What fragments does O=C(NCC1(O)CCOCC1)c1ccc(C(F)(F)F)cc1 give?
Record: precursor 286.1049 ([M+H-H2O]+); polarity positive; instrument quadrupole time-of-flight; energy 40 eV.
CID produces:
m/z: 69.070 | I: 2 "C5H9+"; m/z: 77.039 | I: 3; m/z: 79.054 | I: 5 "C6H7+"; m/z: 97.065 | I: 23 "C6H9O+"; m/z: 145.026 | I: 44 "C7H4F3+"; m/z: 173.021 | I: 100 "C8H4F3O+"
